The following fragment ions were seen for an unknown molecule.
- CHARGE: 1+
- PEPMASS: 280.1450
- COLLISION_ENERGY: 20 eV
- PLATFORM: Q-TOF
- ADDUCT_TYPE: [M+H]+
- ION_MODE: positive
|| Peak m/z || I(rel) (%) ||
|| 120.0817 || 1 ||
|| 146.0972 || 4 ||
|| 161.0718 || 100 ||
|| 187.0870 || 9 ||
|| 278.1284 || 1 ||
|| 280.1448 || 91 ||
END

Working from [M+H]+: M = 280.1450 - 1.0073 = 279.1377 Da.
Of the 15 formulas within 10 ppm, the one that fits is C17H17N3O (+2.0 ppm, RDBE 11).
Fragment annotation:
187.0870 C11H11N2O+, loss of C6H7N
161.0718 C9H9N2O+, loss of C8H9N
146.0972 C10H12N+, loss of C7H6N2O
Assign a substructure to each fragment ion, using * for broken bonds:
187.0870 *CCN(CC*)c1nccc2occc12
146.0972 *CCN(CC*)c1ccccc1
So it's c1ccc(N2CCN(c3nccc4occc34)CC2)cc1, which fits C17H17N3O.
